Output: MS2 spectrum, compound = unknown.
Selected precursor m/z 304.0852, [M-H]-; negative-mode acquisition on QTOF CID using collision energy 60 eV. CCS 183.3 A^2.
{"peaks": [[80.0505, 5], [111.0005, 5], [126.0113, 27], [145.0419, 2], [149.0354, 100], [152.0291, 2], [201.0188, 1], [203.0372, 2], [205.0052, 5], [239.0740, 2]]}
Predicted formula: C15H16ClN3O2. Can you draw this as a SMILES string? CCNc1ccc(Cl)cc1C(=O)Nc1c[nH]c(=O)c(C)c1.
